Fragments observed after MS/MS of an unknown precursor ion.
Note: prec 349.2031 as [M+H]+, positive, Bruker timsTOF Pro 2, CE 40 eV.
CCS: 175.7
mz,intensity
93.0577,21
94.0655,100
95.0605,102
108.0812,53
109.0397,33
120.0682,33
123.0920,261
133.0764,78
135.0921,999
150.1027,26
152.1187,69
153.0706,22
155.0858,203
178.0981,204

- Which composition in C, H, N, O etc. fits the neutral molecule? C21H24N4O
- Annotation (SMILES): Cn1cc(C2CCN(C(=O)NCCc3ccc4ccccc4c3)C2)cn1
